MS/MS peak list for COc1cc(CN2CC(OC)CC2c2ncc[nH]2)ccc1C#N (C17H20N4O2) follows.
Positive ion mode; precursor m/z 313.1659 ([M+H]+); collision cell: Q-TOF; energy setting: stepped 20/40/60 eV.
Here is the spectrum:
69.0452 | 0.07
77.0389 | 0.06
89.0388 | 0.11
91.0546 | 0.07
103.0420 | 0.03
105.0340 | 0.03
116.0498 | 0.11
118.0657 | 0.04
146.0606 | 1.00
213.1030 | 0.22
245.1294 | 0.93
313.1663 | 0.07
